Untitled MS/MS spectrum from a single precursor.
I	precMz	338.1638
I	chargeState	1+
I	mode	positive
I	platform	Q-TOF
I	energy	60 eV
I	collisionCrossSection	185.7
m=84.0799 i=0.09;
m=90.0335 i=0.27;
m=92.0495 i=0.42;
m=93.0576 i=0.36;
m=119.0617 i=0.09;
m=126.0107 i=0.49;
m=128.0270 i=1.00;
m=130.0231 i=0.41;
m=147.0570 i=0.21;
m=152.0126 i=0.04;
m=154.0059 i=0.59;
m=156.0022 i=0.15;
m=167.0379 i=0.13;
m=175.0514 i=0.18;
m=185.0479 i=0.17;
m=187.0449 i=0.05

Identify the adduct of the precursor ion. [M+H]+. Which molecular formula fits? C17H24ClN3O2. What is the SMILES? CC(C)N(C)C(=O)c1ccc(Cl)c(NC(=O)CNCC2CC2)c1.
